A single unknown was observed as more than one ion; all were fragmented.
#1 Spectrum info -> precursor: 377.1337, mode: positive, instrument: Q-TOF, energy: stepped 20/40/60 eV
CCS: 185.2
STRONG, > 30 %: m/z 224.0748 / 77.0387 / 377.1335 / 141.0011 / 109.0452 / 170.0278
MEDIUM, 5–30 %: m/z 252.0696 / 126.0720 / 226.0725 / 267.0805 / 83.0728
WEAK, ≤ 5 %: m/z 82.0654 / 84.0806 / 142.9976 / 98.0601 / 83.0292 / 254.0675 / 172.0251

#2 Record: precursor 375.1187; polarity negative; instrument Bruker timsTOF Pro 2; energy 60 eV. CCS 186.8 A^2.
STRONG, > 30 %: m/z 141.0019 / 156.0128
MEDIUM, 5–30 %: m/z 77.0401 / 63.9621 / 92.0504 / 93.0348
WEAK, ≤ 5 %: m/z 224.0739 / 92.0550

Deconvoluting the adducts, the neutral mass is 376.1264 from 377.1337 as [M+H]+; 376.1260 from 375.1187 as [M-H]-.
Q: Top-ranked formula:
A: C19H21FN2O3S
Q: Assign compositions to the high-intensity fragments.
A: from the [M+H]+ precursor, 267.0805 C12H15N2O3S+; 252.0696 C12H14NO3S+; 126.0720 C7H9FN+; 109.0452 C7H6F+; 77.0387 C6H5+
Q: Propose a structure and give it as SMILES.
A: C(=O)(NCc1cccc(F)c1)C1CCCN(S(=O)(=O)c2ccccc2)C1
Q: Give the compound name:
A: 1-(benzenesulfonyl)-N-[(3-fluorophenyl)methyl]piperidine-3-carboxamide
